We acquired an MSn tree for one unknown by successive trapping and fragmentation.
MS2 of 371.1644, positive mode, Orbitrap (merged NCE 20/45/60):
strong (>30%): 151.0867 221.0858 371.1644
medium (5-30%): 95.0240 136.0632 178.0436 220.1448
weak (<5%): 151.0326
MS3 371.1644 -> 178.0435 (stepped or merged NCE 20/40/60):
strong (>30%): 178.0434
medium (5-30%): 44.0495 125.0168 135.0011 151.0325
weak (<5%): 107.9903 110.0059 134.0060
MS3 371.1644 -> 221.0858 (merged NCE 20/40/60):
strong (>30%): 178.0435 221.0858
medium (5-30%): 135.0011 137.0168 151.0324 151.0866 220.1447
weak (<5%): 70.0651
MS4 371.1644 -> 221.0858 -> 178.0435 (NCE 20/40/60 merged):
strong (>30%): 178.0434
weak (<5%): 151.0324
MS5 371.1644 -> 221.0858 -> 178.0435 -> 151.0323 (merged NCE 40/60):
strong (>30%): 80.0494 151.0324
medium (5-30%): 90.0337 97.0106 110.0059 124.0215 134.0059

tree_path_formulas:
C18H23N6OS+ -(C10H15N3O)-> C8H8N3S+
C18H23N6OS+ -(C8H10N2O)-> C10H13N4S+ -(C2H5N)-> C8H8N3S+ -(CHN)-> C7H7N2S+
Adduct: [M+H]+. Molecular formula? C18H22N6OS. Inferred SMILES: CC(C)(C)c1[nH]ncc1C(=O)N1CCN(c2ncnc3sccc23)CC1.
